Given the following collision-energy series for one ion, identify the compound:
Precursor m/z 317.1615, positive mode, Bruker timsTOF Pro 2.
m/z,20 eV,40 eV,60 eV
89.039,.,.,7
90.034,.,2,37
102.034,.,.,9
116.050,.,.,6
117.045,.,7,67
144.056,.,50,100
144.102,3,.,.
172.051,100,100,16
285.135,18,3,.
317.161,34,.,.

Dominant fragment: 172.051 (C9H6N3O+) at low energy, 144.056 (C8H6N3+) at high energy.
{"adduct": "[M+H]+", "formula": "C16H20N4O3", "smiles": "COCC1CC(OC)CN1C(=O)c1ccc(-c2ncn[nH]2)cc1"}
